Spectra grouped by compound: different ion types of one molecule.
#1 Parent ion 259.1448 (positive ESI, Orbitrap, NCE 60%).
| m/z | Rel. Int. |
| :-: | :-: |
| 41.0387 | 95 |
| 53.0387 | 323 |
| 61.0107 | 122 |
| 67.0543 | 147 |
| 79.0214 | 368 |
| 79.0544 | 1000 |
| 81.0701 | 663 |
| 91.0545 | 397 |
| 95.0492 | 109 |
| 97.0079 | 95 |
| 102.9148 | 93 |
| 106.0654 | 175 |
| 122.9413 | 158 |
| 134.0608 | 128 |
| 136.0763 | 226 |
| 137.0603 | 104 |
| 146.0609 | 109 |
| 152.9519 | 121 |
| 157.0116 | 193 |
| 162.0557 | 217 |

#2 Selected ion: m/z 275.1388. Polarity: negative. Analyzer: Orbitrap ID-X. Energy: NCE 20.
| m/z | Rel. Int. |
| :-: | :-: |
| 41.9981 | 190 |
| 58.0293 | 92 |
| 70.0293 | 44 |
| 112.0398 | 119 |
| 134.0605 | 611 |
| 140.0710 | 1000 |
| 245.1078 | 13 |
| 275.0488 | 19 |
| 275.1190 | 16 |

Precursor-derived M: 276.1481 from 259.1448 as [M+H-H2O]+, 276.1461 from 275.1388 as [M-H]-.
Q: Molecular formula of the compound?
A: C15H20N2O3
Q: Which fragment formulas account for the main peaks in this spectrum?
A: from the [M+H-H2O]+ precursor, 136.0763 C8H10NO+; 91.0545 C7H7+; 81.0701 C6H9+; 79.0544 C6H7+; 53.0387 C4H5+
Q: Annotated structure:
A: O=C(NCCC1(O)CCC1)Nc1cccc2c1CCO2
